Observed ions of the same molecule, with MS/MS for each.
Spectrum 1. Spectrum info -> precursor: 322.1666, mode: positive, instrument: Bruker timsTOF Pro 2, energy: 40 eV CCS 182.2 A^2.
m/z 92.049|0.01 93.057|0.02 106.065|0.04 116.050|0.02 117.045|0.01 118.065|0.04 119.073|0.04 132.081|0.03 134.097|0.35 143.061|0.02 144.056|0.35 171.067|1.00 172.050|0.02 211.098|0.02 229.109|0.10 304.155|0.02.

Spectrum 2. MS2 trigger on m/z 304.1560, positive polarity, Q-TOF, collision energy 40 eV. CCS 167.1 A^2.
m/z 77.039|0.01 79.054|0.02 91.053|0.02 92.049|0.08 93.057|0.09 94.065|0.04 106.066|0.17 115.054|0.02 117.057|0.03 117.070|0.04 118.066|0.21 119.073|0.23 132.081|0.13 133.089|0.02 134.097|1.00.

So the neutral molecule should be 321.1593 from 322.1666 as [M+H]+, 321.1593 from 304.1560 as [M+H-H2O]+.
Which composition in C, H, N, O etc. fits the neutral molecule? C18H19N5O
Assign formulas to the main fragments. from the [M+H]+ precursor, 229.109 C12H13N4O+; 171.067 C9H7N4+; 144.056 C8H6N3+; 134.097 C9H12N+; 118.065 C8H8N+
Translate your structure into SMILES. CC(CNc1ccccc1)NC(=O)c1cc(-n2cccn2)ccn1
